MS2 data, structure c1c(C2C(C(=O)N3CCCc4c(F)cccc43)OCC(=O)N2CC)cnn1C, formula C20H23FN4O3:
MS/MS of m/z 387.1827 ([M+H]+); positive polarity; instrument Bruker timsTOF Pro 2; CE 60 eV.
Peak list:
strong (>30%): 216.0825 [C13H11FNO+] 188.0881 [C12H11FN+] 204.0464 [C11H7FNO2+] 215.0623 [C12H8FN2O+] 95.0611 256.0881 [C14H11FN3O+]
medium (5-30%): 232.0769 [C13H11FNO2+] 187.0691
